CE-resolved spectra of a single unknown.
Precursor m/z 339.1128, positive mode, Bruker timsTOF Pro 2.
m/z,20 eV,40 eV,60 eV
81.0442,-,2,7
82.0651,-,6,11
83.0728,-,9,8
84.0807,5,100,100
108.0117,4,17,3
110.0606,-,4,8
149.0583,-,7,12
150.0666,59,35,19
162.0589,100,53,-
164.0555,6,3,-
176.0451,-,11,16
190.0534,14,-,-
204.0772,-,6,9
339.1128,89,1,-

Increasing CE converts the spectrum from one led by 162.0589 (C6H12NO2S+) to one led by 84.0807 (C5H10N+).
{"adduct": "[M+H]+", "fragments": "190.0534 C7H12NO3S+, 176.0451 C8H6N3O2+, 162.0589 C6H12NO2S+, 150.0666 C7H8N3O+, 108.0117 C2H6NO2S+, 84.0807 C5H10N+, 82.0651 C5H8N+", "formula": "C14H18N4O4S", "smiles": "c1nc2onc(C)c2cc1NC(=O)C1CCCN(S(C)(=O)=O)C1"}
